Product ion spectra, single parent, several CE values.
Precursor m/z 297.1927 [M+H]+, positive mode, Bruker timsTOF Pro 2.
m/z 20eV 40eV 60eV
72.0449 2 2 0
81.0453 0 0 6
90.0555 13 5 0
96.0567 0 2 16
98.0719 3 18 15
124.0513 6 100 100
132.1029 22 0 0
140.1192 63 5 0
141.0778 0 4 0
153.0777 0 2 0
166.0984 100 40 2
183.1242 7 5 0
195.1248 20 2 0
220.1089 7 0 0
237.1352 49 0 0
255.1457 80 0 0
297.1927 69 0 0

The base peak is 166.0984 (C8H12N3O+) when the collision energy is low and 124.0513 (C5H6N3O+) when it is high.
Q: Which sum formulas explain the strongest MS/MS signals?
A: 255.1457 C11H19N4O3+, 237.1352 C11H17N4O2+, 195.1248 C9H15N4O+, 166.0984 C8H12N3O+, 140.1192 C7H14N3+, 132.1029 C6H14NO2+, 124.0513 C5H6N3O+, 98.0719 C4H8N3+
Q: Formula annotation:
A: C14H24N4O3
Q: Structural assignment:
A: Cc1cc(NC(=O)NCCC(=O)OC(C)C)nn1C(C)C
